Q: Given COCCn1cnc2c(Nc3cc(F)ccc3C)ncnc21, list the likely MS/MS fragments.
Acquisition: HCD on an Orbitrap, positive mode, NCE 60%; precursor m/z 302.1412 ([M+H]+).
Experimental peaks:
244.099 = 100 / 59.049 = 49 / 224.093 = 18 / 94.040 = 10 / 217.089 = 8 / 227.073 = 6 / 109.045 = 5 / 258.115 = 5
